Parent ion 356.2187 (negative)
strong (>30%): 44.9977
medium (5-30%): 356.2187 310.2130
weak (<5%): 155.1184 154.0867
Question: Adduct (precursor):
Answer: [M+HCOO]-
Question: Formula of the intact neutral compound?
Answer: C16H29N3O3
Question: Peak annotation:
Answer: 310.2130 C16H28N3O3-
Question: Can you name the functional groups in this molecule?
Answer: amide; alcohol; urea
Question: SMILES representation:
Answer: O=C(NC1CCC(C(=O)NC)CC1)NC1CCCCC1CO
Question: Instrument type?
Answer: Orbitrap ID-X
Question: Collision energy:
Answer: NCE 20%
